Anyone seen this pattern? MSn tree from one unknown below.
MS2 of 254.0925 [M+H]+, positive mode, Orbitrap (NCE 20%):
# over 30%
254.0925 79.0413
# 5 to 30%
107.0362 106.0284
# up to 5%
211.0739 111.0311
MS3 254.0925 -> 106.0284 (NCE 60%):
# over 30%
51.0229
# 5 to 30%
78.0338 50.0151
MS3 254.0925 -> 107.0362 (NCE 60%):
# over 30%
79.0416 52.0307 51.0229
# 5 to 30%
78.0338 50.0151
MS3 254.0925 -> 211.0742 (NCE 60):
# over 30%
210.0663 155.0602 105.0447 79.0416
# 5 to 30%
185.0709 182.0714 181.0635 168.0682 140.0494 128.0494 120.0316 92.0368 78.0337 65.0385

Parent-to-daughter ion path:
C14H12N3O2+ -(C2H3O)-> C12H9N3O+
{"formula": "C14H11N3O2", "smiles": "COc1ccccc1-c1noc(-c2ccncc2)n1"}
